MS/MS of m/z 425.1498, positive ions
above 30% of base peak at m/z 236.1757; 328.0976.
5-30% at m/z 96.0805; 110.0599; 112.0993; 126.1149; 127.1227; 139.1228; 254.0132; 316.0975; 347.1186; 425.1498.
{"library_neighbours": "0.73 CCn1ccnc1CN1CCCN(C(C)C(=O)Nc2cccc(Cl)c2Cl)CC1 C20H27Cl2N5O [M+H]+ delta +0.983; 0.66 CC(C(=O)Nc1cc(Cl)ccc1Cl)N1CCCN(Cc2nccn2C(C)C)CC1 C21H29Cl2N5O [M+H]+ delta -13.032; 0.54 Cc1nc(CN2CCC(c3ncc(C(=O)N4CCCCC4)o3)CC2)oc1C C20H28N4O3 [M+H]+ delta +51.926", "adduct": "[M+H]+", "formula": "C20H26Cl2N4O2", "precursor_ion": "C20H27Cl2N4O2+", "fragments": "328.0976 C15H20Cl2N3O+, 254.0132 C12H10Cl2NO+, 236.1757 C13H22N3O+, 112.0993 C6H12N2+, 110.0599 C6H8NO+", "groups": "amide; tertiary amine; benzene ring; aryl chloride", "smiles": "Cc1nc(CN2CCCN(C(C)C(=O)Nc3cccc(Cl)c3Cl)CC2)oc1C", "instrument": "Orbitrap ID-X", "collision_energy": "NCE 30"}
